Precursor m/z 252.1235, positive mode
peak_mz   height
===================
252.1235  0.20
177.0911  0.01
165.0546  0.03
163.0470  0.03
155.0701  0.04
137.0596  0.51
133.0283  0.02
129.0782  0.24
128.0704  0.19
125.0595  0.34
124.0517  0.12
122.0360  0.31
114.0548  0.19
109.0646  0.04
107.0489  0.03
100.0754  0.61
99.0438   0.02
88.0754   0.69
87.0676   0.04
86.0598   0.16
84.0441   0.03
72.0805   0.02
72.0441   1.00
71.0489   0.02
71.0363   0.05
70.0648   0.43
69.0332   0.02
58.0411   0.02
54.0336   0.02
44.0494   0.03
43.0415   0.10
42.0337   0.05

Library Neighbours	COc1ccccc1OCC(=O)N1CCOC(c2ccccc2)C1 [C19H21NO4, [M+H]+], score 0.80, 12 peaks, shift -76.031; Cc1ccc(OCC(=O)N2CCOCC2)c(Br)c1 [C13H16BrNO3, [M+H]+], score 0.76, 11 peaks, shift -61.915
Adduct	[M+H]+
Formula	C13H17NO4
Fragments	137.0596 C8H9O2+, 100.0754 C5H10NO+, 88.0754 C4H10NO+, 72.0441 C3H6NO+, 70.0648 C4H8N+
Smiles	C1(C)(O)CN(C(=O)COc2ccccc2OC)C1
Instrument	Orbitrap ID-X
Collision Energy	30% (normalized)
